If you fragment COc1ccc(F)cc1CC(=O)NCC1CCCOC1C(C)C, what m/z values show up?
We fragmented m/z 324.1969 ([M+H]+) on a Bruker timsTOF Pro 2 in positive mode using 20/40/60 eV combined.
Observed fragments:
- 79.055 | 3
- 81.071 | 16 <C6H9+>
- 83.030 | 7 <C5H4F+>
- 85.066 | 3 <C5H9O+>
- 109.046 | 65 <C7H6F+>
- 111.061 | 7 <C7H8F+>
- 123.118 | 10 <C9H15+>
- 139.056 | 98 <C8H8FO+>
- 140.144 | 5 <C9H18N+>
- 141.129 | 20 <C9H17O+>
- 158.155 | 21 <C9H20NO+>
- 167.051 | 11 <C9H8FO2+>
- 168.083 | 6 <C9H11FNO+>
- 184.078 | 33 <C9H11FNO2+>
- 196.078 | 7 <C10H11FNO2+>
- 324.198 | 100 <C18H27FNO3+>
CCS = 175.4
